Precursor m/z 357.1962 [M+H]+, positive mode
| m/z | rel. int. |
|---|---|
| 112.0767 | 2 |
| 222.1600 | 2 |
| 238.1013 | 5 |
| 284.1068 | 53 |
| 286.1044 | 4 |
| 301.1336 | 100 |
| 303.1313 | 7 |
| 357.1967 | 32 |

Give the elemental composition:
C16H28N4O3S
Assigned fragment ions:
301.1336 C12H21N4O3S+, 284.1068 C12H18N3O3S+, 238.1013 C11H16N3OS+
Any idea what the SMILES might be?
Cc1nn(CC(=O)N2CCCCC2)c(C)c1S(=O)(=O)NC(C)(C)C
Instrument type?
Bruker timsTOF Pro 2
Which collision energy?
20 eV
CCS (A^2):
190.3
